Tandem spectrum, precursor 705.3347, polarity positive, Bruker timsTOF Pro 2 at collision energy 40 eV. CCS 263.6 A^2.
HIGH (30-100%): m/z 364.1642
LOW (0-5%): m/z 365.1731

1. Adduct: [2M+Na]+
2. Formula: C19H23N3O3
3. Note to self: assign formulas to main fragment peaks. 364.1642 C19H23N3NaO3+
